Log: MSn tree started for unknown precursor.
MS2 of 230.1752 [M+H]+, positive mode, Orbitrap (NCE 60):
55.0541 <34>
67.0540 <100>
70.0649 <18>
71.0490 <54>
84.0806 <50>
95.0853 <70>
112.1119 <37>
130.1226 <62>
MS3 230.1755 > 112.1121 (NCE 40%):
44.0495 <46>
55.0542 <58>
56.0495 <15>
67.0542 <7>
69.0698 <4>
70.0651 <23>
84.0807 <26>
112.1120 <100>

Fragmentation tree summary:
C12H24NO3+ -(C5H10O3)-> C7H14N+
formula	C12H23NO3
smiles	CCC(C)OC(=O)N1CCCCC1CCO
name	Icaridin
